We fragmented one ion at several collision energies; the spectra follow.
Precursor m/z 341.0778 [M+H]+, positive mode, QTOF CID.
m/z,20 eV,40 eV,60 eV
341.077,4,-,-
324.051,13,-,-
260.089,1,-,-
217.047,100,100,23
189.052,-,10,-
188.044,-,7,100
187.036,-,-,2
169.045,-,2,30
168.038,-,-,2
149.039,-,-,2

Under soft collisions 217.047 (C13H7F2O+) leads; under hard collisions 188.044 (C12H6F2+) leads.
fragments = 324.051 C15H12F2NO3S+; 217.047 C13H7F2O+; 188.044 C12H6F2+; 169.045 C12H6F+
formula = C15H14F2N2O3S
smiles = NS(=O)(=O)CCNC(=O)c1ccc(-c2ccc(F)cc2)cc1F
